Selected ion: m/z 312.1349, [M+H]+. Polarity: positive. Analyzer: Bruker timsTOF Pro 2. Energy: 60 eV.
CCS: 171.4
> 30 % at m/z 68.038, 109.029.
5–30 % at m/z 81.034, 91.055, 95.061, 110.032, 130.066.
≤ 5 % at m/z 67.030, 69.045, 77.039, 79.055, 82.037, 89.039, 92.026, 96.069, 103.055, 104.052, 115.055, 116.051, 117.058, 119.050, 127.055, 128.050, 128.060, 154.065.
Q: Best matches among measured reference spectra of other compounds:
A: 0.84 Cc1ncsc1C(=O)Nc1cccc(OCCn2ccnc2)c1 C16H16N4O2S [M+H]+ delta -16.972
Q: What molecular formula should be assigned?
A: C17H17N3O3
Q: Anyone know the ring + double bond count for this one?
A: 11
Q: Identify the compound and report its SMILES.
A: Cc1cc(C(=O)Nc2cccc(OCCn3ccnc3)c2)co1
